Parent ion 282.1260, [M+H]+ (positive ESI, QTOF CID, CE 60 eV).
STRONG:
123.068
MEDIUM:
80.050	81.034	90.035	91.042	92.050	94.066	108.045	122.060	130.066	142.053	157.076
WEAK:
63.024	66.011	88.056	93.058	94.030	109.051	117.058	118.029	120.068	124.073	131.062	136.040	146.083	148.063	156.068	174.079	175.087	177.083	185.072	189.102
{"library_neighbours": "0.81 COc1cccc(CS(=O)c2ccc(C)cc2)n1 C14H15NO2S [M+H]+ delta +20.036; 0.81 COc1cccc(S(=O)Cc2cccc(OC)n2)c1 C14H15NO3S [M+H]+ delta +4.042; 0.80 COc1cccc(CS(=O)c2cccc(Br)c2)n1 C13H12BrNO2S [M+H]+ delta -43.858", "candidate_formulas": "C10H17F2N3O4 (0.0 ppm), C14H20NO3P (+2.3 ppm), C13H16FN3O3 (+4.1 ppm), C10H17F6NO (-9.6 ppm); 22 CHNOPSFCl formulas within 10 ppm", "formula": "C13H16FN3O3", "fragments": "157.076 C10H9N2+, 142.053 C9H6N2+, 123.068 C7H9NO+, 122.060 C7H8NO+, 108.045 C6H6NO+, 92.050 C6H6N+, 91.042 C6H5N+, 90.035 C3H5FNO+", "smiles": "COc1cc(C(=O)N2CC(F)CC2C(N)=O)cc(C)n1"}
